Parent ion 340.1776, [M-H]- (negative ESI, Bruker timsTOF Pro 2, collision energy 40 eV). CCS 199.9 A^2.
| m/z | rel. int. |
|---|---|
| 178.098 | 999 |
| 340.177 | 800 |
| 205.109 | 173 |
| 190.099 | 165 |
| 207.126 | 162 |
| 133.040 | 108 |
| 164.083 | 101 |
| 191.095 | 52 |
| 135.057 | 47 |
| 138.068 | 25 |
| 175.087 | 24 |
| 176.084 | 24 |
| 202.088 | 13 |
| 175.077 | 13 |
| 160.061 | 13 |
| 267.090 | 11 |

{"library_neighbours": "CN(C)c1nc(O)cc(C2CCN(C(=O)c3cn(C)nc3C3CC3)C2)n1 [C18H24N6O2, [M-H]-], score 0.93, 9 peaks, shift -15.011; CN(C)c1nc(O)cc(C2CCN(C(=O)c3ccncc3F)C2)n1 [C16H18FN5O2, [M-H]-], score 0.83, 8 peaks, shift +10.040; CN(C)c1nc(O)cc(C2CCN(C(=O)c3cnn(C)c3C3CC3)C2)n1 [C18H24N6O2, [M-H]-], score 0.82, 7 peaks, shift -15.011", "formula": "C18H23N5O2", "fragments": "205.109 C10H13N4O-, 190.099 C10H12N3O-, 178.098 C9H12N3O-", "smiles": "CCc1cnccc1C(=O)N1CCC(c2cc(O)nc(N(C)C)n2)C1"}
